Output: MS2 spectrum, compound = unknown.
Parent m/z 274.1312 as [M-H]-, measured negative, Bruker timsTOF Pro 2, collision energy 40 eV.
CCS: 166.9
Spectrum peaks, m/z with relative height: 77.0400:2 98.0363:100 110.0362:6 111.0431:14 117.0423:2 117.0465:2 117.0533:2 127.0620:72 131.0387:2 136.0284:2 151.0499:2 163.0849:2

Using [M-H]-, the arithmetic 274.1312 + 1.0073 gives 275.1385 Da for M.
Of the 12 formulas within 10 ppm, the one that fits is C13H17N5O2 (+0.9 ppm, RDBE 8).
Product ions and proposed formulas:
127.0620 C4H7N4O-, loss of C9H9NO
110.0362 C4H4N3O-, loss of C9H12N2O
98.0363 C3H4N3O-, loss of C10H12N2O
Which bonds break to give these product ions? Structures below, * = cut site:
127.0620 *NCc1n[nH]c(=O)n1C
110.0362 *Cc1n[nH]c(=O)n1C
98.0363 *c1n[nH]c(=O)n1C
Formula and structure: C13H17N5O2; CC(NC(=O)NCc1n[nH]c(=O)n1C)c1ccccc1
